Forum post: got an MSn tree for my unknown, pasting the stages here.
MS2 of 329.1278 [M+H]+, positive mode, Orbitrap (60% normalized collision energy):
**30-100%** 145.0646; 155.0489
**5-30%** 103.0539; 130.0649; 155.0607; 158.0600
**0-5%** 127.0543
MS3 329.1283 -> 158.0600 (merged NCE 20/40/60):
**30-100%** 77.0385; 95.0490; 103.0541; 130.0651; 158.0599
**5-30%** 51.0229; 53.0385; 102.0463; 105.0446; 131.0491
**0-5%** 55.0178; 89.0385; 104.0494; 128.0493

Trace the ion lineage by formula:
C21H17N2O2+ -(C11H9NO)-> C10H8NO+
Question: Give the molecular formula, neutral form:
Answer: C21H16N2O2
Question: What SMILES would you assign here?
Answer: O=C(NCc1cncc(-c2ccco2)c1)c1cccc2ccccc12
